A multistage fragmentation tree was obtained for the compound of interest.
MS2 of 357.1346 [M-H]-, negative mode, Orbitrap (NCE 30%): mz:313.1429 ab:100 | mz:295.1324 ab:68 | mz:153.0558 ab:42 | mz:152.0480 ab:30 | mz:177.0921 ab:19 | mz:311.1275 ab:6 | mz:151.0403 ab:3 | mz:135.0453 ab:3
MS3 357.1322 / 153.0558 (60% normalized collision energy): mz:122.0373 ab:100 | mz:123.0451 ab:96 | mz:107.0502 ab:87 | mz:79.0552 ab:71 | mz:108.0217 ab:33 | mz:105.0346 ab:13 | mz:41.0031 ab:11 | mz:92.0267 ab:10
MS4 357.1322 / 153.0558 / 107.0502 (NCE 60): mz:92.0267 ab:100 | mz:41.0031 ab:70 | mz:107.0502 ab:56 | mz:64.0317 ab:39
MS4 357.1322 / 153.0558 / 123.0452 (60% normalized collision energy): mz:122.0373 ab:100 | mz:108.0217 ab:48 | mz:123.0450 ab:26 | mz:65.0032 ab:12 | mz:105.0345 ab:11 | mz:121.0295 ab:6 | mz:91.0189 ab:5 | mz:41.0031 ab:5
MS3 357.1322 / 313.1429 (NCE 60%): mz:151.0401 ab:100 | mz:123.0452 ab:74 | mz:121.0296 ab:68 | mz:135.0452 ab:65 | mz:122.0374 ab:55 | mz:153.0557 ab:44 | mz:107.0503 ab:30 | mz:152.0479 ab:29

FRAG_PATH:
C20H21O6-, minus C12H12O3 gives C8H9O3-, minus CH2O2 gives C7H7O-
C20H21O6-, minus C12H12O3 gives C8H9O3-, minus CH2O gives C7H7O2-
C20H21O6-, minus CO2 gives C19H21O4-
Which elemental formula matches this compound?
C20H22O6
npclassifier:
Polyketides; Diphenyl ethers (DPEs)
Best-matching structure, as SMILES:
OC(=O)c1c(Oc2c(O)cc(C)cc2CO)ccc(CC=C(C)C)c1O
What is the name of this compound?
2-Hydroxy-6-[2-hydroxy-6-(hydroxymethyl)-4-methyl-phenoxy]-3-(3-methylbut-2-enyl)benzoic acid
